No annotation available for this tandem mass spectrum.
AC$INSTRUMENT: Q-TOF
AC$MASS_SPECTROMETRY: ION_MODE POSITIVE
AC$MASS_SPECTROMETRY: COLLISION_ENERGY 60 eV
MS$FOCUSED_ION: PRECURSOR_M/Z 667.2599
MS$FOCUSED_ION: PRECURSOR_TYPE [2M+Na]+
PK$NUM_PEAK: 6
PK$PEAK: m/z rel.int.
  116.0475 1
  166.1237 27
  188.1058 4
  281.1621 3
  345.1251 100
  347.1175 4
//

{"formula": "C16H22N2O3S", "groups": "amide, aniline nitrogen, sulfonamide, benzene ring", "smiles": "O=C(NCCS(=O)(=O)Nc1ccccc1)C1C2CCCCC21", "name": "N-[2-(phenylsulfamoyl)ethyl]bicyclo[4.1.0]heptane-7-carboxamide"}
